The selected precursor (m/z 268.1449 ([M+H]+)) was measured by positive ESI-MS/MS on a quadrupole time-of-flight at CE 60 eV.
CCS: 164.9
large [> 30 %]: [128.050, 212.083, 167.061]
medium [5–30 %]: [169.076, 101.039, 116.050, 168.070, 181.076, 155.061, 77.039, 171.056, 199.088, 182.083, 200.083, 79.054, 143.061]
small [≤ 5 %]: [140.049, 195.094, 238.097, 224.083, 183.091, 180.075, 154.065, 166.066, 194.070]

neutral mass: 267.1372
candidate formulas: C16H17N3O (+1.7 ppm), C13H18FN3O2 (-2.6 ppm), C14H22NO2P (-4.5 ppm), C11H17F4N3 (+6.6 ppm), C12H23ClFNO2 (-9.4 ppm); 12 CHNOPSFCl formulas within 10 ppm
formula: C16H17N3O
diagnostic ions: 77.039 = phenyl
rdbe: 10
smiles: NC(=O)c1cc(N2CC3CCC3C2)nc2ccccc12
name: 2-[(1R,5S)-3-azabicyclo[3.2.0]heptan-3-yl]quinoline-4-carboxamide
